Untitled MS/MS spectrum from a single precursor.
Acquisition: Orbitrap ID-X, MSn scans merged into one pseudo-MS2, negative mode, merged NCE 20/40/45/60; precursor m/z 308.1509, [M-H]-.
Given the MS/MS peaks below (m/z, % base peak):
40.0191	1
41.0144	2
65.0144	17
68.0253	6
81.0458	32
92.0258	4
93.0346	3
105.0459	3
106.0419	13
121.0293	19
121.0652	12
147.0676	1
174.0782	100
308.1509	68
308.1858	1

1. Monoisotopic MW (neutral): 309.1590
2. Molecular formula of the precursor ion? C17H18N5O-
3. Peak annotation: 174.0782 C8H8N5-, 93.0346 C6H5O-, 92.0258 C4H2N3-, 81.0458 C4H5N2-, 65.0144 C3HN2-
4. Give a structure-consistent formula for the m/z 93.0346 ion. C6H5O-
5. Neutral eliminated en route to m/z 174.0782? C9H10O
6. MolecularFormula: C17H19N5O
7. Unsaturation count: 11
8. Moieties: methoxy; benzene ring; imidazole; pyrimidine
9. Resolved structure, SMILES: COc1cccc(CCNc2cc(-n3ccnc3C)ncn2)c1
